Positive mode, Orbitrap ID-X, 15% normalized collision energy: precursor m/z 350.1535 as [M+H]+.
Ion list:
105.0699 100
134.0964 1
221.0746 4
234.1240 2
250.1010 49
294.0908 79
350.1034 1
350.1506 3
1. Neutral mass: 349.1460
2. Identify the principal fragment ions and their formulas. 294.0908 C13H16N3O3S+; 250.1010 C12H16N3OS+; 221.0746 C11H13N2OS+; 105.0699 C8H9+
3. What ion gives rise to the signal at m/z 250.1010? C12H16N3OS+
4. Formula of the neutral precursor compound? C17H23N3O3S
5. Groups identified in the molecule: carbamate; thioether; benzene ring
6. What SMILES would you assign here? c1(SCc2ccccc2C)nnc(CCNC(=O)OC(C)(C)C)o1
